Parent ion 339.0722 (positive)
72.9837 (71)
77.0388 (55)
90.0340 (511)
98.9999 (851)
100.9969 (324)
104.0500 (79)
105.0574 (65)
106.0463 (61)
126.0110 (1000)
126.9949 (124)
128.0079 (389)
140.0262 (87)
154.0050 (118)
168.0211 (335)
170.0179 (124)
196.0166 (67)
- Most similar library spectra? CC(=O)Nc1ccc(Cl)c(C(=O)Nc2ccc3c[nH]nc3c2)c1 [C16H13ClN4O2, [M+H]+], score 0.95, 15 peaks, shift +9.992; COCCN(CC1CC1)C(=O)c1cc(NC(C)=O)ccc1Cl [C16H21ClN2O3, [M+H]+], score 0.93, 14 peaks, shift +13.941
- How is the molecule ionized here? [M+H]+
- Neutral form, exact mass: 338.0645
- Give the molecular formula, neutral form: C13H14ClF3N2O3
- How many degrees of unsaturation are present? 6
- Predicted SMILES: CC(=O)Nc1ccc(Cl)c(C(=O)N(CCO)CC(F)(F)F)c1
- Instrument: Bruker timsTOF Pro 2
- Collision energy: 60 eV
- CCS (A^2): 167.7
